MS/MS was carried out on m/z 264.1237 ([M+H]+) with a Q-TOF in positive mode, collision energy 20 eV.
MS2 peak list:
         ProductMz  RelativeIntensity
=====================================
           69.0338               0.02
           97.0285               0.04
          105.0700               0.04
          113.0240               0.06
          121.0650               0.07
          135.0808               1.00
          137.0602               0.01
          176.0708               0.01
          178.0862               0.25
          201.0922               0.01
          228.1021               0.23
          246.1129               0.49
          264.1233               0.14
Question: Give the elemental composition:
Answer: C14H17NO4
Question: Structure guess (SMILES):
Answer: O=C(O)C1(C(=O)NCCc2ccccc2OC)CC1
